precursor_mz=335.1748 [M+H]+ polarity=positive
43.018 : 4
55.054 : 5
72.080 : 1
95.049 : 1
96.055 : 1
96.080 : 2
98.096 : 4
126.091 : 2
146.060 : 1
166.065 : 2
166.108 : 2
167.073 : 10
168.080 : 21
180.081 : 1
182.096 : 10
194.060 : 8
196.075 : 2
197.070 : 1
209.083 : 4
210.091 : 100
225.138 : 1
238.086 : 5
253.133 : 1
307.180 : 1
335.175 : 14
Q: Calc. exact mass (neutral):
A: 334.1681
Q: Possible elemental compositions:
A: C13H26N4O4S (+0.1 ppm), C16H23ClN6 (+0.8 ppm), C21H22N2O2 (-1.8 ppm), C15H27ClN2O4 (+4.8 ppm); 19 CHNOPSFCl formulas within 5 ppm
Q: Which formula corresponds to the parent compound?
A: C21H22N2O2
Q: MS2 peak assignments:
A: 210.091 C14H12NO+, 194.060 C13H8NO+, 182.096 C13H12N+, 168.080 C12H10N+, 167.073 C12H9N+
Q: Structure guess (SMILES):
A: c1c(-c2ccc(C)o2)nc2ccccc2c1C(=O)N1CCCCCC1
Q: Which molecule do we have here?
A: azepan-1-yl[2-(5-methylfuran-2-yl)quinolin-4-yl]methanone
Q: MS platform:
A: Orbitrap ID-X
Q: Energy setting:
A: 60% (normalized)
